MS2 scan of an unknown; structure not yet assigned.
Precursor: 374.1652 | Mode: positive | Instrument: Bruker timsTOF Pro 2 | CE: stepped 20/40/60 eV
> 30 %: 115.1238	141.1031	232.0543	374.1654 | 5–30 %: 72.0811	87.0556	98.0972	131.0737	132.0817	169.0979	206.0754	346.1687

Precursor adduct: [M+H]+
Product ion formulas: 232.0543 C11H10N3OS+; 141.1031 C7H13N2O+; 115.1238 C6H15N2+
Loss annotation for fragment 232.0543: C7H14N2O
Substructure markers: 72.0811 = valine immonium
Which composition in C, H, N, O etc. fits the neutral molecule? C18H23N5O2S
Structure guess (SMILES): Cc1cc(C)cc(-c2nnc(NC(=O)N3CCNC(=O)C3C(C)C)s2)c1
